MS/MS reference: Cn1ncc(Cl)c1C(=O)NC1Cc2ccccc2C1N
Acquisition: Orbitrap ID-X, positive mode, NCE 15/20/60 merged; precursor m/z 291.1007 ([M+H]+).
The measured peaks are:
+++ (> 30 %):
143.001 [C5H4ClN2O+] / 274.074 [C14H13ClN3O+]
++ (5–30 %):
80.037 [C4H4N2+] / 87.995 / 117.021 [C4H6ClN2+] / 158.060 [C10H8NO+]
+ (≤ 5 %):
73.979 / 79.029 [C4H3N2+] / 115.054 [C9H7+] / 130.065 [C9H8N+] / 231.069
